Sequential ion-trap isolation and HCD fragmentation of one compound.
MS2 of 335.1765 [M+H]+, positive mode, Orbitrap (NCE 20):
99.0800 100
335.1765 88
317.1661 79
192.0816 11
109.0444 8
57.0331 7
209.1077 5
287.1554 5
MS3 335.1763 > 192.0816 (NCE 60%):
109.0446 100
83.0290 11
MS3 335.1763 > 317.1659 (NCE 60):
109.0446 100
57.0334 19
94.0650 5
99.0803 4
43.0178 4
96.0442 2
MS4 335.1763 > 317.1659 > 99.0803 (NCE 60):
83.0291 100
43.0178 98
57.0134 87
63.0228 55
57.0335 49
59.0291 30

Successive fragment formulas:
C18H24FN2O3+ -(C7H13NO2)-> C11H11FNO+
C18H24FN2O3+ -(H2O)-> C18H22FN2O2+ -(C12H11FN2O)-> C6H11O+
- Determine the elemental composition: C18H23FN2O3
- SMILES: CC1(C(=O)NC2CCN(Cc3ccc(F)cc3)C2=O)CCCOC1
